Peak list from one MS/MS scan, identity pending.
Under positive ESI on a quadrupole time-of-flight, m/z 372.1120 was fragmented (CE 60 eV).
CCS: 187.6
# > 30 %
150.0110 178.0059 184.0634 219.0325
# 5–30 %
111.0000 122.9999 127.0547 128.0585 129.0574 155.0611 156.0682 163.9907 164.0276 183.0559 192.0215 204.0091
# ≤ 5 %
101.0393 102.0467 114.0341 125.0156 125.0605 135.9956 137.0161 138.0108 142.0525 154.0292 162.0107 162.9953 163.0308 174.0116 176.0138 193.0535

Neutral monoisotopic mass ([M+H]+): 372.1120 - 1.0073 = 371.1047 Da
Accurate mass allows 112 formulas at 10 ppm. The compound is C19H18ClN3O3 (+2.8 ppm, 12 rings plus double bonds).
Fragments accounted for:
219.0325 C11H8ClN2O+, loss of C8H11NO2
183.0559 C11H7N2O+, loss of C8H12ClNO2
162.0107 C9H5ClN+, loss of C10H14N2O3
156.0682 C10H8N2+, loss of C9H11ClNO3
155.0611 C10H7N2+, loss of C9H12ClNO3
114.0341 C8H4N+, loss of C11H15ClN2O3
111.0000 C6H4Cl+, loss of C13H15N3O3
Substructure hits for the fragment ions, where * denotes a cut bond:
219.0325 *C(=O)c1cn(C)nc1-c1ccccc1Cl
183.0559 *C(=O)c1cn(C)nc1-c1ccccc1*
156.0682 *c1ccccc1-c1nn(C)cc1*
155.0611 *c1ccccc1-c1nn(C)cc1*
Compound: COc1ccc(NC(=O)c2cn(C)nc2-c2ccccc2Cl)cc1OC; Formula: C19H18ClN3O3
